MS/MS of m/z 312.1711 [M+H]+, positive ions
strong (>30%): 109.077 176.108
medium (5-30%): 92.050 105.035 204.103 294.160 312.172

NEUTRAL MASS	311.1634
CANDIDATE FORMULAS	C18H21N3O2 (+1.4 ppm), C15H25ClF3N (+3.4 ppm), C8H22FN9OS (-4.4 ppm), C13H21F4N3O (+5.6 ppm), C13H27FNO4P (-7.6 ppm); 25 CHNOPSFCl formulas within 10 ppm
FORMULA	C18H21N3O2
PRECURSOR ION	C18H22N3O2+
SMILES	CC(C)C(NC(=O)c1ccccc1)C(=O)NCc1ccccn1
NAME	3-methyl-2-(phenylformamido)-N-[(pyridin-2-yl)methyl]butanamide
INSTRUMENT	Bruker timsTOF Pro 2
COLLISION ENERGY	20 eV
CCS	174.8
